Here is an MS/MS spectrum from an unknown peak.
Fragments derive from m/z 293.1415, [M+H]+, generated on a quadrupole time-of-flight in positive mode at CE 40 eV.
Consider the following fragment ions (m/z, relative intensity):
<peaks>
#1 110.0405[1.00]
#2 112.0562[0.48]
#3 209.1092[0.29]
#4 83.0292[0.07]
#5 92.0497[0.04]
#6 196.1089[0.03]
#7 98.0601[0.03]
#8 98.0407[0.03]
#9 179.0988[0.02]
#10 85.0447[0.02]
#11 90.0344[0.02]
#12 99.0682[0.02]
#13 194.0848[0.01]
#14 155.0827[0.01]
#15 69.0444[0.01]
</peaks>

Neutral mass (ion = [M+H]+): 293.1415 - 1.0073 = 292.1342 Da.
Of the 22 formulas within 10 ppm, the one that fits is C14H17FN4O2 (+2.3 ppm, RDBE 8).
Taking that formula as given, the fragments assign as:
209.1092 C11H14FN2O+, loss of C3H4N2O
112.0562 C6H7FN+, loss of C8H11N3O2
110.0405 C6H5FN+, loss of C8H13N3O2
92.0497 C6H6N+, loss of C8H12FN3O2
Top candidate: (2R,3S)-4-[(5-fluoropyridin-3-yl)methyl]-2-methyl-3-(3-methyl-1,2,4-oxadiazol-5-yl)morpholine, C14H17FN4O2, SMILES Cc1noc(C2C(C)OCCN2Cc2cncc(F)c2)n1
